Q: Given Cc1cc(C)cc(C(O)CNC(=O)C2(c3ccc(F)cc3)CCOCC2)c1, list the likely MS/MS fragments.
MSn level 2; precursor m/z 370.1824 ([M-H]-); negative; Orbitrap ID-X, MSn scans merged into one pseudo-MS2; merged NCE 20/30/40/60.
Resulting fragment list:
- +++, above 30% of base peak: 370.1818
- ++, 5-30%: 41.9982, 135.0615, 162.0922, 163.0563, 177.0715, 190.0867
- +, below 5%: 43.0188
